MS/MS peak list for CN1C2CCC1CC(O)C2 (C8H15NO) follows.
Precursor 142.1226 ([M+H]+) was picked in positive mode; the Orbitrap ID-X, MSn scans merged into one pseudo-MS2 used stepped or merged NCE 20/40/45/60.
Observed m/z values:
S above 30% of base peak	96.080 142.122
M 5-30%	42.034 67.054 93.070 124.112
W below 5%	44.049 51.023 65.038 68.049 70.065 80.049 81.057 82.065 83.073 91.054 94.065 95.049 98.096
